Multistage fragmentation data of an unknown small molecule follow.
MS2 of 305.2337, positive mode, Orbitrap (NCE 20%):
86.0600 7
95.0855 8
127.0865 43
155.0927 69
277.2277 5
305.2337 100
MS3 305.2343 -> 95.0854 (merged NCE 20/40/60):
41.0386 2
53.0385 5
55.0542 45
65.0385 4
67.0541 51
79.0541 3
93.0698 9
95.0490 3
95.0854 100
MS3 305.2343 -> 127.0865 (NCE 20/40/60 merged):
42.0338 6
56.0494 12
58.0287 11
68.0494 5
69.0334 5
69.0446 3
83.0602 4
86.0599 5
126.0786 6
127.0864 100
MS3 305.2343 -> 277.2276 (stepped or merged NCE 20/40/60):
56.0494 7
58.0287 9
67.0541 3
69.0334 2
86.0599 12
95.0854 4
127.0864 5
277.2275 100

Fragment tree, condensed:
C17H29N4O+ -(C10H18N4O)-> C7H11+
C17H29N4O+ -(N2)-> C17H29N2O+
What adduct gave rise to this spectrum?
[M+H]+
Which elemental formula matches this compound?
C17H28N4O
Output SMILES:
c1cn(C2COCC2NC2CCC3(CCCCC3)CC2)nn1
